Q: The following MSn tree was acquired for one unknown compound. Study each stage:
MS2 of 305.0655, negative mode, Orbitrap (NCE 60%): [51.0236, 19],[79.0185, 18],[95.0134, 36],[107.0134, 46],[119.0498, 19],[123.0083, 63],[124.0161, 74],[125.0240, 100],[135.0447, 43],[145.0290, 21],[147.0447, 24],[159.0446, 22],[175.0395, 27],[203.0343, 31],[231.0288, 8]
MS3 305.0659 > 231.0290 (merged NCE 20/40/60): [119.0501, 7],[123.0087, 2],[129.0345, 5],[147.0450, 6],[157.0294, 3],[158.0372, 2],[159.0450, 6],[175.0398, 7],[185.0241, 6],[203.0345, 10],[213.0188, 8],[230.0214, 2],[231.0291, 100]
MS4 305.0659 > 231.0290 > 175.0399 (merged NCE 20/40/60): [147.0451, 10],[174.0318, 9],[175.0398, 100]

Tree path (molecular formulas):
C15H13O7- -(C3H6O2)-> C12H7O5- -(C2O2)-> C10H7O3-
- Ionization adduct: [M-H]-
- Neutral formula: C15H14O7
- What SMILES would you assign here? CCOC(=O)c1ccc(CC(=O)c2ccc(O)c(O)c2O)o1
- Substance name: Ethyl 5-)2-oxo-2-(2,3,4-trihydroxyphenyl)ethyl(furan-2-carboxylate
